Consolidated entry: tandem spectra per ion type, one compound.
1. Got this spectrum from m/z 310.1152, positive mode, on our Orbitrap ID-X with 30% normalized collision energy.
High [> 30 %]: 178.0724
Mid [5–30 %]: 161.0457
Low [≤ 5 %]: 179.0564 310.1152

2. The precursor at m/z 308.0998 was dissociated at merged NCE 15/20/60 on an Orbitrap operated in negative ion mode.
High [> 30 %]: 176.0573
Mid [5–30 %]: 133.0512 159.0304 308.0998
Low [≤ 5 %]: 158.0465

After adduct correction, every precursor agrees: 309.1079 from 310.1152 as [M+H]+, 309.1071 from 308.0998 as [M-H]-.
FORMULA	C12H15N5O5
FRAGMENTS	from the [M+H]+ precursor, 178.0724 C7H8N5O+, 161.0457 C7H5N4O+
CLASS	Pyrrolopyrimidine nucleosides and nucleotides
NP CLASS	Carbohydrates / Nucleosides / Purine nucleos(t)ides
SMILES	NC(=O)c1cn(C2OC(CO)C(O)C2O)c2ncnc(N)c12
NAME	sangivamycin
